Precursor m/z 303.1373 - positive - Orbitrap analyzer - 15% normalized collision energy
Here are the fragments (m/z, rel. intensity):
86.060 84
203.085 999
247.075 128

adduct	[M+H]+
formula	C13H22N2O4S
precursor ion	C13H23N2O4S+
groups	amide, alcohol, carbamate, thioether, pyrrolidine
smiles	S1CCN(C(=O)C2CC(O)CN2C(=O)OC(C)(C)C)C1
